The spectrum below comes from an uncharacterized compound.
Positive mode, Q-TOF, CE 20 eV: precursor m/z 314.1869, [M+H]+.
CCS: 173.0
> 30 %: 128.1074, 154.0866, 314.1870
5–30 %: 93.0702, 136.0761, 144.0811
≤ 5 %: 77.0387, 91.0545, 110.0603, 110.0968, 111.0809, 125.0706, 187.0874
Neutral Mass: 313.1790
Precursor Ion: C18H24N3O2+
Fragments: 154.0866 C8H12NO2+, 128.1074 C7H14NO+, 93.0702 C7H9+
Formula: C18H23N3O2
Rdbe: 9
Smiles: O=C(NCCc1ccc2[nH]ccc2c1)N1C2CCC1CC(O)C2
